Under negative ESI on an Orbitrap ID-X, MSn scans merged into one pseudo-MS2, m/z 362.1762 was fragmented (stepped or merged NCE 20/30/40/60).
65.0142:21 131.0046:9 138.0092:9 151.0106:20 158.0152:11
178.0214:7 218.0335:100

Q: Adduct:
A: [M-H]-
Q: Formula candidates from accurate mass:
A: C23H25NO3 (+0.1 ppm), C15H27ClFN5O2 (-0.7 ppm), C20H26FNO4 (-3.1 ppm), C18H34ClNS2 (+3.7 ppm); 24 CHNOPSFCl formulas within 5 ppm
Q: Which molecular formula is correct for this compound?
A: C23H25NO3
Q: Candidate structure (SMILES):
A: Cc1ccc2c(c1)C(O)(CC(=O)c1ccc(C3CCCCC3)cc1)C(=O)N2
